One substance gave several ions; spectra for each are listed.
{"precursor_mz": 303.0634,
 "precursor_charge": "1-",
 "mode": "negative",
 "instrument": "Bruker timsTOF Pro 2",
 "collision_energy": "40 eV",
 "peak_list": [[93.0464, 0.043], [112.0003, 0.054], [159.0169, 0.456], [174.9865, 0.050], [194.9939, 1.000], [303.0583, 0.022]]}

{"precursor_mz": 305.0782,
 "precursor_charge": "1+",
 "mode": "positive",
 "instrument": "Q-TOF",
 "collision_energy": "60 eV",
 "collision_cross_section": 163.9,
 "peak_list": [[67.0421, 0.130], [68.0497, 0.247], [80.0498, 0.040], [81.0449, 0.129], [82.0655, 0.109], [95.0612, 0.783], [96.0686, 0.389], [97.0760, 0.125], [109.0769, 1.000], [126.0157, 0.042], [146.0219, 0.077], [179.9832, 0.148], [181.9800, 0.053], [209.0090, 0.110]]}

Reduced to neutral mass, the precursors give 304.0707 from 303.0634 as [M-H]-; 304.0709 from 305.0782 as [M+H]+.
Formula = C12H12ClF3N4
Fragments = from the [M+H]+ precursor, 179.9832 C6H2ClF3N+, 109.0769 C6H9N2+, 96.0686 C5H8N2+, 95.0612 C5H7N2+, 81.0449 C4H5N2+
Smiles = Cn1cncc1CCNc1ncc(C(F)(F)F)cc1Cl
